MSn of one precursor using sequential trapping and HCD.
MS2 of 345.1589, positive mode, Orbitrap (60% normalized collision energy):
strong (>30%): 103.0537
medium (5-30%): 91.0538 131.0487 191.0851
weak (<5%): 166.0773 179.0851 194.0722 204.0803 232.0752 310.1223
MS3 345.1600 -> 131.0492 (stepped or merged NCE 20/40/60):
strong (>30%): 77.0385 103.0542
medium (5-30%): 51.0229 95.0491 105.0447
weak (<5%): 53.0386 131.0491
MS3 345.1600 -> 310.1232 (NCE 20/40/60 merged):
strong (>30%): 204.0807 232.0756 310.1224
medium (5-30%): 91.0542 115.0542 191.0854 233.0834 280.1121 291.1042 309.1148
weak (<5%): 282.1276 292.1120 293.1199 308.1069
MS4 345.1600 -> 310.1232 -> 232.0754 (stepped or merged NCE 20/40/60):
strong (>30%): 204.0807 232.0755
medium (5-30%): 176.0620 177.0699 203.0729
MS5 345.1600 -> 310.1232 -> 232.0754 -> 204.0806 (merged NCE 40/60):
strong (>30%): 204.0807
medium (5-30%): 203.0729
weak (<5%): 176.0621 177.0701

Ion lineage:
C22H21N2O2+ -(C13H14N2O)-> C9H7O+
C22H21N2O2+ -(H5NO)-> C22H16NO+ -(C6H6)-> C16H10NO+ -(CO)-> C15H10N+
What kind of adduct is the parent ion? [M+H]+
Proposed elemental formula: C22H20N2O2
Which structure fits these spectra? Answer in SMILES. NC(=O)c1ccccc1NC(=O)c1ccccc1CCc1ccccc1
